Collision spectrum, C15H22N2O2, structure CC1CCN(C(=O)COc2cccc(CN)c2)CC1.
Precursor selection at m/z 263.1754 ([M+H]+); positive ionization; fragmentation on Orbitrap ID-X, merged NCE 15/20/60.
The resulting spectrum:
<peaks>
56.0493: 168
91.0539: 300
95.0488: 117
98.0963: 619
109.0645: 112
218.1542: 381
246.1489: 1000
263.1757: 133
</peaks>
